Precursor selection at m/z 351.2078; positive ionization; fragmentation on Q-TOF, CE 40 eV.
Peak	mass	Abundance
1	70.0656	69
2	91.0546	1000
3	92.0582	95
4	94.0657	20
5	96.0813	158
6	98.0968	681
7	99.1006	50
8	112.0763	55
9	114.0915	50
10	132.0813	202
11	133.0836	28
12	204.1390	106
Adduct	[M+H]+
Formula	C22H26N2O2
Groups	amide; tertiary amine; benzene ring; piperidine
Smiles	O=C(CN1CCC(OCc2ccccc2)CC1)N1CCc2ccccc21
